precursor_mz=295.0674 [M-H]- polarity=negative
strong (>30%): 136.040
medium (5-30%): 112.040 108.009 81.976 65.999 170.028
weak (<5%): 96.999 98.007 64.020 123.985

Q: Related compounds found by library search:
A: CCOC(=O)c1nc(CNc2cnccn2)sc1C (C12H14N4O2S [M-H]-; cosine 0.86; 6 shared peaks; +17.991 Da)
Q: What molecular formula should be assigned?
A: C12H13FN4O2S
Q: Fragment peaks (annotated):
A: 170.028 C7H8NO2S-
Q: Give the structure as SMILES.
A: CCOC(=O)c1nc(CNc2cc(F)ncn2)sc1C
Q: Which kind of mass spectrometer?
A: Bruker timsTOF Pro 2
Q: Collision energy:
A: 40 eV
Q: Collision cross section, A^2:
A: 171.2
